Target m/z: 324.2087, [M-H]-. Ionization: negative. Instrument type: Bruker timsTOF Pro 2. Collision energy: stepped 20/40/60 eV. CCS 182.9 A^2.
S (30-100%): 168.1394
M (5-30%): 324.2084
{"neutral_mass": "325.2154", "candidate_formulas": "C20H27N3O (+1.7 ppm), C15H27F4N3 (+5.7 ppm), C17H31N3OS (-8.6 ppm), C13H32N3O4P (+9.0 ppm); 16 CHNOPSFCl formulas within 10 ppm", "formula": "C20H27N3O", "fragments": "168.1394 C10H18NO-", "smiles": "CN(Cc1nc(-c2ccccc2)c[nH]1)C(=O)C(C)(C)C1CCCC1"}
